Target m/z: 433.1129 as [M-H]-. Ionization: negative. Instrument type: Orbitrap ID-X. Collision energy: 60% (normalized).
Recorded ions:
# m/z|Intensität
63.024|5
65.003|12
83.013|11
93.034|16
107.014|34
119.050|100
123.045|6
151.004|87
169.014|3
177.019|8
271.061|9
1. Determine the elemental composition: C21H22O10
2. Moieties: ketone, phenol, alcohol, glycoside, benzene ring
3. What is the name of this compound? Prunin
4. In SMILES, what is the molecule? O=C1CC(c2ccc(O)cc2)Oc2cc(OC3OC(CO)C(O)C(O)C3O)cc(O)c21
